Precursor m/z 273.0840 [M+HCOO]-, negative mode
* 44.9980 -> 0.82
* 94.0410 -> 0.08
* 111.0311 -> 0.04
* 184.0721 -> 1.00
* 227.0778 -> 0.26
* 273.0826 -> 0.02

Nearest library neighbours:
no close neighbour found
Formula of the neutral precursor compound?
C8H12N4O4
Enter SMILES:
n1c(N)ncn(C2CC(O)C(CO)O2)c1=O
What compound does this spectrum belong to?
Decitabine
Which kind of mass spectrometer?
Orbitrap ID-X
Energy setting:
15% (normalized)
